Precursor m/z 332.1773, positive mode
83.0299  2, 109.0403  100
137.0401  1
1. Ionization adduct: [M+H]+
2. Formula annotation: C18H22FN3O2
3. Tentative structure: CCC(CC)n1nc(C(=O)NC2COc3cccc(F)c32)cc1C
4. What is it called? N-(4-fluoro-2,3-dihydro-1-benzofuran-3-yl)-5-methyl-1-(pentan-3-yl)-1H-pyrazole-3-carboxamide
5. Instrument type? Bruker timsTOF Pro 2
6. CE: 60 eV
7. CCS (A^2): 262.1
